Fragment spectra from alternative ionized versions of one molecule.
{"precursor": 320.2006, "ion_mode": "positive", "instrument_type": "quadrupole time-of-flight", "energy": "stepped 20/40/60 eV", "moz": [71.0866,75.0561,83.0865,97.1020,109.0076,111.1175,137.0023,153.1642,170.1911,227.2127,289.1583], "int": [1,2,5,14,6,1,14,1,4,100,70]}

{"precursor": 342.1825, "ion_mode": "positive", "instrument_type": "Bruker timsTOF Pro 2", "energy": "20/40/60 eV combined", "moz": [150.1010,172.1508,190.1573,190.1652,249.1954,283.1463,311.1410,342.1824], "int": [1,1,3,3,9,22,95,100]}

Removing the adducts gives 319.1933 from 320.2006 as [M+H]+, 319.1933 from 342.1825 as [M+Na]+.
{"formula": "C14H29N3O3S", "fragments": "from the [M+H]+ precursor, 289.1583 C13H25N2O3S+; 227.2127 C13H27N2O+; 170.1911 C11H24N+; 97.1020 C7H13+; 83.0865 C6H11+", "smiles": "CCC(C)(C)C1CCC(NC(=O)CNS(=O)(=O)NC)CC1"}
